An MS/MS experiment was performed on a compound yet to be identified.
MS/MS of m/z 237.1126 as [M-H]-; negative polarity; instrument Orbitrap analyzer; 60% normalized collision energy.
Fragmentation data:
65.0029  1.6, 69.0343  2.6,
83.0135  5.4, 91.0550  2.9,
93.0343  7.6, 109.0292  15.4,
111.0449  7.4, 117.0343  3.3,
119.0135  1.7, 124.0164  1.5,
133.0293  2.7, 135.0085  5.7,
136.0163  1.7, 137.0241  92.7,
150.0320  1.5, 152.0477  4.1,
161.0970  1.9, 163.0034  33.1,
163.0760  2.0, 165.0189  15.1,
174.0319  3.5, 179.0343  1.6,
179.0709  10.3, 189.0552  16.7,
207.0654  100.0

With [M-H]- as the ion type, we get M = 237.1126 + 1.0073 = 238.1199.
Formula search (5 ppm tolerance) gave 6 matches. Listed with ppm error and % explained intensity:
C8H19ClN4O2 +0.9 ppm, 32%
C11H20F2OS -1.7 ppm, 85%
C13H18O4 -2.7 ppm, 84%
C6H15FN6O3 +3.8 ppm, 47%
Candidate C13H18O4 preferred (-2.7 ppm, RDBE 5); candidates such as C11H20F2OS achieve the same coverage only with more heteroatom kinds.
Key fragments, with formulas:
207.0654 C11H11O4-, loss of C2H6
189.0552 C11H9O3-, loss of C2H8O
179.0709 C10H11O3-, loss of C3H6O
165.0189 C8H5O4-, loss of C5H12
137.0241 C7H5O3-, loss of C6H12O
109.0292 C6H5O2-, loss of C7H12O2
93.0343 C6H5O-, loss of C7H12O3
Substructure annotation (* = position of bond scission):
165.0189 *C(=O)c1c(OC)cc(O)c(*)c1O
137.0241 *c1c(O)cc(OC)c(*)c1O
The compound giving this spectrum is Deoxyphomalone, C13H18O4, SMILES C(CC)C(=O)c1c(OC)cc(O)c(CC)c1O.
